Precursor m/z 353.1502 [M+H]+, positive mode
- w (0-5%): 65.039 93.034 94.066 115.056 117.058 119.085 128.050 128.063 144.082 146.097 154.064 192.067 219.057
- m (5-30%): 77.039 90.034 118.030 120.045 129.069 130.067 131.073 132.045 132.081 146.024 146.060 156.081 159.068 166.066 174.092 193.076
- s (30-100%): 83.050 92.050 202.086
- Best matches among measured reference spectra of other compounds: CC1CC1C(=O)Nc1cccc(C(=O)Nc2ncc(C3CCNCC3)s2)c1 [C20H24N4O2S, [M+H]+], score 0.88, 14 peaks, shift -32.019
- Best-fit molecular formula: C20H20N2O4
- Precursor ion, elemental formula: C20H21N2O4+
- Note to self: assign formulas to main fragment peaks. 202.086 C12H12NO2+; 92.050 C6H6N+; 83.050 C5H7O+
- Enter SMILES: c1c(NC(=O)C2CC2C)cccc1C(=O)Nc1cccc(C(=O)OC)c1
- Best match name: methyl 3-[3-(2-methylcyclopropaneamido)benzamido]benzoate
- Which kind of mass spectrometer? Bruker timsTOF Pro 2
- CE: 60 eV
- Collision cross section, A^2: 194.4
